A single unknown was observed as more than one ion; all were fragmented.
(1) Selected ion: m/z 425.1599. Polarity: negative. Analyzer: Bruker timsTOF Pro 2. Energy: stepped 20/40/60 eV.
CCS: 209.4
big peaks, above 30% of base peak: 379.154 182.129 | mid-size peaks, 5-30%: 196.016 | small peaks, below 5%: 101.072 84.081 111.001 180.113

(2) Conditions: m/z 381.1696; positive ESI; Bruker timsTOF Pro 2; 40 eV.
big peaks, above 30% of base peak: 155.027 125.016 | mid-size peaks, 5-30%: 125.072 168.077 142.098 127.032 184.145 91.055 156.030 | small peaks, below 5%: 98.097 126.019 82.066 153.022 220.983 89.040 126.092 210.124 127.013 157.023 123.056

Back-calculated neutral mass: 380.1617 from 425.1599 as [M+HCOO]-, 380.1623 from 381.1696 as [M+H]+.
Which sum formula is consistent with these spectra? C18H25ClN4O3
Main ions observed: from the [M+H]+ precursor, 168.077 C7H10N3O2+; 155.027 C8H8ClO+; 142.098 C6H12N3O+; 125.072 C6H9N2O+; 125.016 C7H6Cl+
Putative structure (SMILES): COc1ccc(Cl)cc1CNC(=O)N1CCC2C(C1)NC(=O)N2C(C)C
